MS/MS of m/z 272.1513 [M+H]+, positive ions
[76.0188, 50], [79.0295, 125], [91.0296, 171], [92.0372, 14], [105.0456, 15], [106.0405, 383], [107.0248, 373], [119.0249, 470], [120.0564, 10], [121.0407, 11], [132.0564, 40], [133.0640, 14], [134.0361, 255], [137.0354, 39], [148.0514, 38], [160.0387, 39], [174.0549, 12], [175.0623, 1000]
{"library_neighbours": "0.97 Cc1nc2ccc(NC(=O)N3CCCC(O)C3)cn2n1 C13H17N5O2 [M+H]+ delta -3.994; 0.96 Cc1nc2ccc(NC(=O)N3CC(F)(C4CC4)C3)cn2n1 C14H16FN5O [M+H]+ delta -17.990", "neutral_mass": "271.1433", "candidate_formulas": "C14H17N5O (+2.6 ppm), C12H22N3O2P (-3.5 ppm), C13H22ClN3O (-4.1 ppm), C13H21NO5 (+7.6 ppm), C11H23F2NO2S (+8.4 ppm); 14 CHNOPSFCl formulas within 10 ppm", "formula": "C14H17N5O", "precursor_ion": "C14H18N5O+", "smiles": "Cc1nc2ccc(NC(=O)N3CCC34CCC4)cn2n1", "name": "N-{2-methyl-[1,2,4]triazolo[1,5-a]pyridin-6-yl}-1-azaspiro[3.3]heptane-1-carboxamide", "instrument": "Bruker timsTOF Pro 2", "collision_energy": "60 eV", "ccs": "169.2"}
